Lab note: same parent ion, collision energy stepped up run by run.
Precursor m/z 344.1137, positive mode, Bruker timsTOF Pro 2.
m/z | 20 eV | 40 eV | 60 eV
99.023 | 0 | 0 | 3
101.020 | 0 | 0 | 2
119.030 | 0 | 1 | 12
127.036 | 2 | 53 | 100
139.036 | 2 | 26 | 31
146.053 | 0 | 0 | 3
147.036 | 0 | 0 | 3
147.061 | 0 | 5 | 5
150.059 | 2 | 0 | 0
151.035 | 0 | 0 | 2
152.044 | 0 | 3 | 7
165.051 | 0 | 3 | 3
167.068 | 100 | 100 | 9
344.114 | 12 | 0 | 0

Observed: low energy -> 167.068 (C10H9F2+) base peak; high energy -> 127.036 (C7H5F2+) base peak.
Adduct	[M+H]+
Formula	C16H19F2NO3S
Smiles	CC1C(NC(=O)C2(c3ccc(F)cc3F)CCC2)CCS1(=O)=O
